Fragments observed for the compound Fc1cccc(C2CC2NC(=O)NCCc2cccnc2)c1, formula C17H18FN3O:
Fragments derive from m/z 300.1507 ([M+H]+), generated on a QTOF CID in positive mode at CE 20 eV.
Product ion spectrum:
DOMINANT [above 30% of base peak]: 149.071 [C8H9N2O+]	152.087 [C9H11FN+]	300.151 [C17H19FN3O+]
INTERMEDIATE [5-30%]: 106.066 [C7H8N+]	135.061 [C9H8F+]
MINOR [below 5%]: 109.045 [C7H6F+]
CCS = 170.4
